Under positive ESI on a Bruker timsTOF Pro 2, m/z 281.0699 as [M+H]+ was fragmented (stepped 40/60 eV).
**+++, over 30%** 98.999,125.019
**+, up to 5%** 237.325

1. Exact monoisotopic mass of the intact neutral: 280.0615
2. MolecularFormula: C13H13ClN2O3
3. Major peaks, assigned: 98.999 C5H4Cl+
4. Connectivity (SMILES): C(NC(=O)c1cc(C)no1)c1c(Cl)cccc1OC
5. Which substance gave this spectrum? N-[(2-chloro-6-methoxyphenyl)methyl]-3-methyl-1,2-oxazole-5-carboxamide
